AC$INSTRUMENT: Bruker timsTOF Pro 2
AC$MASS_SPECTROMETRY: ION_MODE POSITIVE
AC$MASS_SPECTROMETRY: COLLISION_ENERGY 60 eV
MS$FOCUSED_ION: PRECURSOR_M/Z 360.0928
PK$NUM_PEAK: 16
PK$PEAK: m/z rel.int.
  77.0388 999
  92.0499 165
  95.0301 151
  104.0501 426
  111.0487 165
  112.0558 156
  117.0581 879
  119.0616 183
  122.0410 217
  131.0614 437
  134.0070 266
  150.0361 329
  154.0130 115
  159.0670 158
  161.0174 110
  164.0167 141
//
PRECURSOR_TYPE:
[M+H]+
Which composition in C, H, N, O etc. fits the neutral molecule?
C16H14FN5O2S
Propose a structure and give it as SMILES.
O=C(CS(=O)Cc1nnnn1-c1ccccc1)Nc1cccc(F)c1
